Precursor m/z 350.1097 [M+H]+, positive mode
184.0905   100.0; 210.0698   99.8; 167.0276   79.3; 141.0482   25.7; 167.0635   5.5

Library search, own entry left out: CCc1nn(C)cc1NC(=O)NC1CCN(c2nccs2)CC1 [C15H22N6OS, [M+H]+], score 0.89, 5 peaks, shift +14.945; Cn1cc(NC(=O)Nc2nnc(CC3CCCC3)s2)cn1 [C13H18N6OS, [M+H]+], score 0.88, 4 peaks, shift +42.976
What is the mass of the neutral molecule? 349.1031
Formula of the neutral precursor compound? C15H19N5OS2
Which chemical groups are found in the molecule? urea; piperidine; thiazole
Structure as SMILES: C1(c2csc(NC(=O)NC3CCN(c4nccs4)CC3)n2)CC1
Which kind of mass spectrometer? Orbitrap ID-X
CE: 20% (normalized)
